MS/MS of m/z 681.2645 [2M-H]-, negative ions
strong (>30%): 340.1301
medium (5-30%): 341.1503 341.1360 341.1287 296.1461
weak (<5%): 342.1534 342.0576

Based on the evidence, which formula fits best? C18H19N3O4. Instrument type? Bruker timsTOF Pro 2. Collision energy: 40 eV. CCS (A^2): 255.2.
